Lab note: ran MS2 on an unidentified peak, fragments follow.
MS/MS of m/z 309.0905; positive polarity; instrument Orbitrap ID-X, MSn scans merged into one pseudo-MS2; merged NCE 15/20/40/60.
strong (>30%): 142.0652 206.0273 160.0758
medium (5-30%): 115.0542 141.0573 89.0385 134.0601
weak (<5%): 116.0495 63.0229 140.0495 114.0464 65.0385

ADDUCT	[M+H]+
FORMULA	C14H16N2O4S
GROUPS	carboxylic acid, sulfonamide, benzene ring, pyridine
SMILES	c12cccnc1c(CS(=O)(=O)N(C)C(C)C(=O)O)ccc2
